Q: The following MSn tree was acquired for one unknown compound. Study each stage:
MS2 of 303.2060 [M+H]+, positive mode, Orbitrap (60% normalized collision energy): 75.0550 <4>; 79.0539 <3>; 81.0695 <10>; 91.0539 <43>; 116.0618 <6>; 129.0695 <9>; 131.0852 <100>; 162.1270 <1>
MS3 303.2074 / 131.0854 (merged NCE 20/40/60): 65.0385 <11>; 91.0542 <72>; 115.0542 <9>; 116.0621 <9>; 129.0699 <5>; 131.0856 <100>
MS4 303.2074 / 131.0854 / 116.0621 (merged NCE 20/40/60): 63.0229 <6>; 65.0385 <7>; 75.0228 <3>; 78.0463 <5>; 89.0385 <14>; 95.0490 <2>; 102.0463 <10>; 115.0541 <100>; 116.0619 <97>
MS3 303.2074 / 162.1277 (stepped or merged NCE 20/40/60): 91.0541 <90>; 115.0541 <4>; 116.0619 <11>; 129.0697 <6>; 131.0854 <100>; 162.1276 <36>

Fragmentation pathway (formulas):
C18H27N2O2+, minus C8H16N2O2 gives C10H11+, minus CH3 gives C9H8+
C18H27N2O2+, minus C7H11NO2 gives C11H16N+
Formula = C18H26N2O2
Smiles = CN(C(=O)NC1CCC(O)CC1)C1CCc2ccccc2C1
